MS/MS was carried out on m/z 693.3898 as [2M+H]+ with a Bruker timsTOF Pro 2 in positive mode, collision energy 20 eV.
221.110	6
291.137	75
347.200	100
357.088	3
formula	C17H23FN6O
precursor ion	C34H47F2N12O2+
